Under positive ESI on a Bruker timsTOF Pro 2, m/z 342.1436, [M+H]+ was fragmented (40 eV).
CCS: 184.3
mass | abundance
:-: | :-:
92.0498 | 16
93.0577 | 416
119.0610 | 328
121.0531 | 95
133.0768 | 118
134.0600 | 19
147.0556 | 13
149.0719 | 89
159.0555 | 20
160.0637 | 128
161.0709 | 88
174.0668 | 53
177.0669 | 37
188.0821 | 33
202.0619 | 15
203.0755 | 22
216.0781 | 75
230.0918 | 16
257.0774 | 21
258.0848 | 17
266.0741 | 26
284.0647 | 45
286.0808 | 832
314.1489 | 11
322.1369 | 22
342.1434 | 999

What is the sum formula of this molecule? C16H18F3N3O2. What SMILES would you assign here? c1(C)cc(-c2nc(C(=O)N(CCCC)CC(F)(F)F)co2)ccn1. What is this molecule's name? N-butyl-2-(2-methylpyridin-4-yl)-N-(2,2,2-trifluoroethyl)-1,3-oxazole-4-carboxamide.
